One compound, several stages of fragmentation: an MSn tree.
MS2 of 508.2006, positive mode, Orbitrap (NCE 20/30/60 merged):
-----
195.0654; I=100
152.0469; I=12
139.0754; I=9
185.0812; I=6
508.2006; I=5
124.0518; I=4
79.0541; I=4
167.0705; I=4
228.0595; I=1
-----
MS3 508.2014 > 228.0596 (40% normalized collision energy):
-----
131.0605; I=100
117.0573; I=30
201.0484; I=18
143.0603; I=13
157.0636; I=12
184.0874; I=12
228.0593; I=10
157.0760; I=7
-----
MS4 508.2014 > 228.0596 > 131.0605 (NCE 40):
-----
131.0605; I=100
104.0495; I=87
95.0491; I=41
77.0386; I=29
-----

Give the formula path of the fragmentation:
C26H30N5O4S+ -(C14H20N2O4)-> C12H10N3S+
{"adduct": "[M+H]+", "formula": "C26H29N5O4S", "smiles": "COc1cc(C(=O)Nc2ccccc2-c2cn3c(CN4CCNCC4)csc3n2)cc(OC)c1OC"}
